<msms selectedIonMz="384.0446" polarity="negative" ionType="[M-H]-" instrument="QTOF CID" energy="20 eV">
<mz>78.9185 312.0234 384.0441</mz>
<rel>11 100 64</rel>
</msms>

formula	C16H20BrNO5
precursor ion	C16H19BrNO5-
smiles	COc1ccc(Br)c(C(=O)N(CCC(=O)O)CC2CCCO2)c1
